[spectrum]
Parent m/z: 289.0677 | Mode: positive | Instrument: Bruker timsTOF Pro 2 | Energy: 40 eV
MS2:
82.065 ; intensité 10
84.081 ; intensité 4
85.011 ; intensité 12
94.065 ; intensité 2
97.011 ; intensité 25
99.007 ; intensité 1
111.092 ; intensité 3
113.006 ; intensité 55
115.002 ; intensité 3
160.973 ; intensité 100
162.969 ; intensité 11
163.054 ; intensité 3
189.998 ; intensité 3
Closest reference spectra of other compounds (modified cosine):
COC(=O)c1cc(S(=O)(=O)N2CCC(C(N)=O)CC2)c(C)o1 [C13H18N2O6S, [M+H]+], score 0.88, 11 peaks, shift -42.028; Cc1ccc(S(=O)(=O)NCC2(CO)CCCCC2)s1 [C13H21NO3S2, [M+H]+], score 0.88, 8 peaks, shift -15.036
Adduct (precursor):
[M+H]+
Possible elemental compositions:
C11H16N2O3S2 (+0.7 ppm), C7H15F2N4O2PS (-6.0 ppm), C19H9FO2 (+6.1 ppm); 55 CHNOPSFCl formulas within 10 ppm
From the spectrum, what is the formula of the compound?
C11H16N2O3S2
Assign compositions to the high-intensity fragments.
160.973 C5H5O2S2+, 97.011 C5H5S+, 85.011 C4H5S+, 84.081 C5H10N+, 82.065 C5H8N+
Which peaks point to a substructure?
84.081 = tetrahydropyridinium (piperidine type)
Propose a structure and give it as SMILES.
Cc1ccc(S(=O)(=O)N2CCC(C(N)=O)CC2)s1
